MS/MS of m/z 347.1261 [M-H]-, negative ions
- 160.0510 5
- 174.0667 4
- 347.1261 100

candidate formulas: C18H16N6O2 (-0.3 ppm), C20H19F3O2 (-1.0 ppm), C11H22F2N2O8 (-3.0 ppm); 43 CHNOPSFCl formulas within 5 ppm
formula: C18H16N6O2
fragments: 174.0667 C9H8N3O-, 160.0510 C8H6N3O-
smiles: O=c1c2c(nc3cc[nH]n13)CCN(C(=O)c1nn(C)c3ccccc13)C2
instrument: Orbitrap ID-X
collision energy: 20% (normalized)
